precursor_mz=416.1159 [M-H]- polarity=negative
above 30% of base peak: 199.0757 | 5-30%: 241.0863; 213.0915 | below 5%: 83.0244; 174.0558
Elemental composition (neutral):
C21H23NO6S
Key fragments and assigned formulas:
241.0863 C15H13O3-; 213.0915 C14H13O2-; 199.0757 C13H11O2-
Best-matching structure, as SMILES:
Cc1coc2c1c(C)cc1oc(=O)c(CC(=O)NC3(C)CCS(=O)(=O)C3)c(C)c12
Instrument:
Orbitrap ID-X
Which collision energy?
60% (normalized)
